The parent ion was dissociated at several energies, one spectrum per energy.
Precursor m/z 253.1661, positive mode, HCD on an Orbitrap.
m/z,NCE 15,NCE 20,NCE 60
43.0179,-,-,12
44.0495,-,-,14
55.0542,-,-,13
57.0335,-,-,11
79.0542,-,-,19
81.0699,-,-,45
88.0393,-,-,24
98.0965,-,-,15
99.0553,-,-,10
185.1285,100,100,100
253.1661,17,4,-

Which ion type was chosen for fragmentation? [M+H]+. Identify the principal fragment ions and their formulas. 185.1285 C9H17N2O2+, 99.0553 C4H7N2O+, 98.0965 C6H12N+, 81.0699 C6H9+, 79.0542 C6H7+, 57.0335 C3H5O+, 55.0542 C4H7+, 44.0495 C2H6N+. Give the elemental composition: C12H20N4O2. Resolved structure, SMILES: OCC1CCCN(C(=O)NCCn2ccnc2)C1.
